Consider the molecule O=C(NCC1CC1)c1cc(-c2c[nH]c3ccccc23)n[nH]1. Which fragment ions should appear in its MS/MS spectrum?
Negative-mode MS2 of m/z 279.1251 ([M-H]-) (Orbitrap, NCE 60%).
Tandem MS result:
BIG PEAKS: 141.0452
MID-SIZE PEAKS: 65.0140 [C3HN2-], 116.0501 [C8H6N-], 152.0500, 154.0658
SMALL PEAKS: 40.0188 [C2H2N-], 153.0578
